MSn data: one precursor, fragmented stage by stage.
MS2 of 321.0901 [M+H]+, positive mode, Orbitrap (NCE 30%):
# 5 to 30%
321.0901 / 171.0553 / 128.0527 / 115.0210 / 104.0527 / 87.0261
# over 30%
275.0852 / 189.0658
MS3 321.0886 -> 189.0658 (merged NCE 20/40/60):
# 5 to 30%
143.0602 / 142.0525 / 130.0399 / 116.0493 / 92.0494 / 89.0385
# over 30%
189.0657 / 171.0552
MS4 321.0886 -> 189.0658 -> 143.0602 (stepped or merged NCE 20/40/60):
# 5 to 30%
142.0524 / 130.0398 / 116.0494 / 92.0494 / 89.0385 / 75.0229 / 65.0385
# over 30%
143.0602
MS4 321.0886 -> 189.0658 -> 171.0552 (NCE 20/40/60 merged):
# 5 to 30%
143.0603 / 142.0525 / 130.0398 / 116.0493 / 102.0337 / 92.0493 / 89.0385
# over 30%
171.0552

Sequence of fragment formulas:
C15H17N2O4S+ -(C5H8O2S)-> C10H9N2O2+ -(CH2O2)-> C9H7N2+
C15H17N2O4S+ -(C5H8O2S)-> C10H9N2O2+ -(H2O)-> C10H7N2O+
{"formula": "C15H16N2O4S", "smiles": "O=C(O)C1NC(CN2C(=O)c3ccccc3C2=O)SC1(C)C"}
